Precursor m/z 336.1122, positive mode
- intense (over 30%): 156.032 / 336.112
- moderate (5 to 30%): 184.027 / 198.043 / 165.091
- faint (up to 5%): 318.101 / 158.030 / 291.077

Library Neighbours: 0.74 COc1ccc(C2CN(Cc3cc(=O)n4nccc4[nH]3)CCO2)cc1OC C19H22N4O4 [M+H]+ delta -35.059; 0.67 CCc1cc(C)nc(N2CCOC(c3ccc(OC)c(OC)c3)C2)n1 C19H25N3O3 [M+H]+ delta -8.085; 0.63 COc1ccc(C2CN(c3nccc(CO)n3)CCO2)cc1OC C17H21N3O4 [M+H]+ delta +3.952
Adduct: [M+H]+
Neutral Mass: 335.1037
Candidate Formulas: C22H13N3O (-2.8 ppm), C16H18ClN3O3 (+3.7 ppm), C11H18FN5O4S (-4.3 ppm), C13H19ClF5NO (-7.8 ppm), C10H23ClFN3O4S (-9.7 ppm); 73 CHNOPSFCl formulas within 10 ppm
Formula: C16H18ClN3O3
Groups: methoxy; benzene ring; morpholine; pyrimidine; aryl chloride
Smiles: COc1ccc(C2CN(c3ncc(Cl)cn3)CCO2)cc1OC
Instrument: Bruker timsTOF Pro 2
Collision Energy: 20 eV
Ccs: 173.7
